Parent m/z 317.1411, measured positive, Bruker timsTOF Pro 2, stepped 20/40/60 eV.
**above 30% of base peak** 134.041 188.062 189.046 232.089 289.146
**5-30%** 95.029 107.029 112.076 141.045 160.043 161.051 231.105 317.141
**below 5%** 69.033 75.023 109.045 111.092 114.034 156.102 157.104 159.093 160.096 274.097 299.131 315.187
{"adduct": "[M+H]+", "formula": "C16H17FN4O2", "precursor_ion": "C16H18FN4O2+", "neutral_losses": "CO (carbon monoxide) to 289.146", "smiles": "CC1(C)C(=O)NCCN1C(=O)c1ccn(-c2ccc(F)cc2)n1"}
